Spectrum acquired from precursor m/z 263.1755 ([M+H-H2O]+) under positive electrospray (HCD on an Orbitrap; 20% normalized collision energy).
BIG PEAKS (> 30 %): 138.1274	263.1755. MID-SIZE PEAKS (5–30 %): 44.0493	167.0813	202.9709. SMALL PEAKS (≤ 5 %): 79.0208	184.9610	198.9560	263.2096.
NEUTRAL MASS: 280.1787
CANDIDATE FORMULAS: C15H24N2O3 (+0.3 ppm), C13H26F2N2S (+1.1 ppm), C8H24N8OS (-2.1 ppm), C10H25ClN6O (+3.4 ppm), C9H25N6O2P (+4.0 ppm); 6 CHNOPSFCl formulas within 5 ppm
FORMULA: C15H24N2O3
PRECURSOR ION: C15H23N2O2+
SMILES: CC(C)(O)C1CCN(Cc2noc3c2COCC3)CC1
